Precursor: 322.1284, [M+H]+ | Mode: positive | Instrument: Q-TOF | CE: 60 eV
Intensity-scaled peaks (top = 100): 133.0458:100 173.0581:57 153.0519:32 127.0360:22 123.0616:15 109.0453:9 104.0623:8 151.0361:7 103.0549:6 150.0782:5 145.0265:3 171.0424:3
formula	C15H14F3N5
smiles	Cc1cc(C(F)(F)F)ccc1CNc1ncnc2c1ncn2C
